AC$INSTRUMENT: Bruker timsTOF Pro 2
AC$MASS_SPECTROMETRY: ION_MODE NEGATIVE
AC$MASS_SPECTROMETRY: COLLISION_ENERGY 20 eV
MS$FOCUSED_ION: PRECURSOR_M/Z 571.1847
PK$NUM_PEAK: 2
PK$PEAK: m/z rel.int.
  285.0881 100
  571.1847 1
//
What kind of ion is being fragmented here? [2M-H]-
Determine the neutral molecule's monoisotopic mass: 286.0954
Anyone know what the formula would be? C15H14N2O4
What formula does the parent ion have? C30H27N4O8-
What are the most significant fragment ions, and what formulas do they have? 285.0881 C15H13N2O4-
